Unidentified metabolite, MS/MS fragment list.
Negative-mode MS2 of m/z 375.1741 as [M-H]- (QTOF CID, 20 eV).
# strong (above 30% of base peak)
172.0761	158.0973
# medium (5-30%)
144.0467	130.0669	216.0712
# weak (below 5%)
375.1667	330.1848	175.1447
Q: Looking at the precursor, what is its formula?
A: C23H23N2O3-
Q: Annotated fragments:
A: 172.0761 C11H10NO-, 158.0973 C11H12N-, 144.0467 C9H6NO-
Q: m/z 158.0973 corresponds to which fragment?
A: C11H12N-
Q: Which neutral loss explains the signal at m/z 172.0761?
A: C12H13NO2
Q: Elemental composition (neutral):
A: C23H24N2O3
Q: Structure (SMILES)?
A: O=C(C1CCCN1C(=O)c1ccccc1O)N1CC2(CCC2)c2ccccc21
